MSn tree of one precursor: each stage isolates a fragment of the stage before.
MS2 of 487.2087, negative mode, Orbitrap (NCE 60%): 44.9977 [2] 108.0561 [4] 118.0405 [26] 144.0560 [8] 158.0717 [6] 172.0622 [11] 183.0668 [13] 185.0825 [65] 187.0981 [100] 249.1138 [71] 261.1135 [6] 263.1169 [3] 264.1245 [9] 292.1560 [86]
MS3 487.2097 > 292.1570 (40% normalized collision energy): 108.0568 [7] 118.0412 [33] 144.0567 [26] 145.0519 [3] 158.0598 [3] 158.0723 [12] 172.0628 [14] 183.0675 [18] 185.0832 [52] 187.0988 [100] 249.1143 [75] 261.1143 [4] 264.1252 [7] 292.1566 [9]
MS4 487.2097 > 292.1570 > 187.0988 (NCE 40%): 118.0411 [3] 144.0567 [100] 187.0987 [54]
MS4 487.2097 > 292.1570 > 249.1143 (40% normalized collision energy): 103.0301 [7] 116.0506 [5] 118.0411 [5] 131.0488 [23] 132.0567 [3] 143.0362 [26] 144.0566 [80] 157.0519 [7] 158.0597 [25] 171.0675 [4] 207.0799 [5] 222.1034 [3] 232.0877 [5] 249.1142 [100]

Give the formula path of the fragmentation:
C26H27N6O4- -(C9H9NO4)-> C17H18N5- -(C7H7N)-> C10H11N4-
C26H27N6O4- -(C9H9NO4)-> C17H18N5- -(C2H5N)-> C15H13N4-
Adduct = [M+HCOO]-
Formula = C25H26N6O2
Smiles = COc1ccc(NC(=O)N2CCC3(C2)Nc2cccnc2N=C3NCc2ccccc2)cc1
